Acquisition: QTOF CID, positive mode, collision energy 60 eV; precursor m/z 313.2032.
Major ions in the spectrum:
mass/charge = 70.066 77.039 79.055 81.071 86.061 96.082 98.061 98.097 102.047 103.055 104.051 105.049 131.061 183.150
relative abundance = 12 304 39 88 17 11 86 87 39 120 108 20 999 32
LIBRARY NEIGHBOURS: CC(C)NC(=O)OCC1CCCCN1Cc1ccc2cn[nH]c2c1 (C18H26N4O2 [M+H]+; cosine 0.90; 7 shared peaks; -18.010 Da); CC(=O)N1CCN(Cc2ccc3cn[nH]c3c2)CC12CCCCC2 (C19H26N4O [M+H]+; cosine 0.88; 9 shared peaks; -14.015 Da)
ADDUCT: [M+H]+
CANDIDATE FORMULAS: C18H24N4O (+2.9 ppm), C10H28N6O3S (+5.0 ppm), C13H30FN2O3P (-6.0 ppm), C17H28O5 (+7.2 ppm), C11H21FN10 (+7.9 ppm); 19 CHNOPSFCl formulas within 10 ppm
FORMULA: C18H24N4O
FRAGMENTS: 131.061 C8H7N2+; 104.051 C7H6N+; 98.097 C6H12N+; 81.071 C6H9+; 77.039 C6H5+
RDBE: 9
GROUPS: lactam, tertiary amine, benzene ring, piperidine, pyrazole
SMILES: C1(CN2CCCC2=O)CCCCN1Cc1ccc2cn[nH]c2c1
